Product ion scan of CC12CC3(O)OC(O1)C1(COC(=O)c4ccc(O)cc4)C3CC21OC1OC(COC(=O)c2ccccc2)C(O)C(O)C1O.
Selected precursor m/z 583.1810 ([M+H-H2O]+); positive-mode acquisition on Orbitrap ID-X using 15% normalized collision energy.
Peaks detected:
445.1489; 0.06 | 427.1381; 0.10 | 305.1015; 0.05 | 287.0910; 0.06 | 267.0863; 0.32 | 249.0757; 0.54 | 231.0651; 0.03 | 221.0810; 0.06 | 203.0704; 0.04 | 179.0702; 1.00 | 161.0597; 0.09 | 151.0752; 0.17 | 145.0493; 0.04 | 135.0804; 0.04 | 127.0388; 0.11 | 123.0438; 0.05 | 109.0283; 0.03 | 105.0334; 0.37 | 97.0285; 0.03 | 85.0283; 0.02
